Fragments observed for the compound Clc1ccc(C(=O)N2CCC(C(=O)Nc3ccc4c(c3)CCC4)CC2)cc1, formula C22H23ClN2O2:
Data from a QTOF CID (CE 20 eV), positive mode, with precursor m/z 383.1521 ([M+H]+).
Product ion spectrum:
| m/z | rel. int. |
|---|---|
| 134.097 | 5 |
| 138.996 | 31 |
| 184.113 | 5 |
| 222.069 | 50 |
| 227.155 | 3 |
| 250.063 | 81 |
| 383.152 | 100 |
Collision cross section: 199.1
